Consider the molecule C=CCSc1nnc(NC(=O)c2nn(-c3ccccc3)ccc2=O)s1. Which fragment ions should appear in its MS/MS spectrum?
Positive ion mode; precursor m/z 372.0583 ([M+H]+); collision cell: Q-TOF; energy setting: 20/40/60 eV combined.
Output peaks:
89.039 (6), 116.050 (32), 142.053 (18), 171.056 (95), 173.071 (2), 199.051 (39), 217.061 (2), 331.020 (6), 372.059 (100)
Ion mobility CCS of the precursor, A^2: 188.7
